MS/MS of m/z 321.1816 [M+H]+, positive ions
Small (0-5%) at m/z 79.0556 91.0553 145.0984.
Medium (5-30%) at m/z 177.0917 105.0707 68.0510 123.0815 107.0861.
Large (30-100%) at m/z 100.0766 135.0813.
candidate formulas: C17H24N2O4 (+2.2 ppm), C15H21FN6O (-5.5 ppm), C14H25F5O2 (-9.8 ppm); 27 CHNOPSFCl formulas within 10 ppm
formula: C17H24N2O4
precursor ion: C17H25N2O4+
fragments: 177.0917 C11H13O2+; 135.0813 C9H11O+; 105.0707 C8H9+; 100.0766 C5H10NO+; 68.0510 C4H6N+
smiles: COC1CC(C(N)=O)N(C(=O)CCOc2ccc(C)c(C)c2)C1
instrument: Bruker timsTOF Pro 2
collision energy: 40 eV
